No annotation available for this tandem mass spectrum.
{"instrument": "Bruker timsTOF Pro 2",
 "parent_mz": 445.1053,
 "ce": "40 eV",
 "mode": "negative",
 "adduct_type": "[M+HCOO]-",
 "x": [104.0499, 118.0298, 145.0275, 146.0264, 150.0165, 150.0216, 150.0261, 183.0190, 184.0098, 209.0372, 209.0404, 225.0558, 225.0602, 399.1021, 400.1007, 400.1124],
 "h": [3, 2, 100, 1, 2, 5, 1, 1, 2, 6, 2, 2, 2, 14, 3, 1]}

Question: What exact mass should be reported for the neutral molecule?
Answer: 400.1068
Question: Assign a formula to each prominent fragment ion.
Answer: 399.1021 C18H18F3N2O3S-; 145.0275 C7H4F3-; 104.0499 C7H6N-
Question: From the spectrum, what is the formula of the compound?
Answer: C18H19F3N2O3S
Question: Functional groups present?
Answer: aniline nitrogen; sulfonamide; benzene ring; morpholine; trifluoromethyl
Question: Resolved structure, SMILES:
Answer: O=S(=O)(c1cccc(NCc2ccccc2C(F)(F)F)c1)N1CCOCC1
